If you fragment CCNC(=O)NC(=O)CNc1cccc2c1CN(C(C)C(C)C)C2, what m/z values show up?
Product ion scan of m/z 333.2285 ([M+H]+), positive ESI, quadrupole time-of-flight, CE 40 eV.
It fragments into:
major (>30%) at m/z 147.092 [C9H11N2+]; 218.093 [C11H12N3O2+]; 163.087 [C9H11N2O+].
moderate (5-30%) at m/z 132.081 [C9H10N+]; 192.113 [C10H14N3O+]; 130.066 [C9H8N+]; 132.068 [C8H8N2+]; 118.066 [C8H8N+].
CCS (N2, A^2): 176.2
